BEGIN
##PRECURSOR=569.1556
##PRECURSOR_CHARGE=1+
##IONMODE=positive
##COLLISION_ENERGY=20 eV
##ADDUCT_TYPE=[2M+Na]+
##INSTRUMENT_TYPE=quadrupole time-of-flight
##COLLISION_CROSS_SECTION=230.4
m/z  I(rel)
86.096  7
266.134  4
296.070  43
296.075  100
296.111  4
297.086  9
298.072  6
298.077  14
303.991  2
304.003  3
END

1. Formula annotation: C12H16FNO3S
2. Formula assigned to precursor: C24H32F2N2NaO6S2+
3. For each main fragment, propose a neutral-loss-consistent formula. 86.096 C5H12N+
4. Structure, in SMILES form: Cc1cc(S(=O)(=O)N(CCO)C2CC2)ccc1F
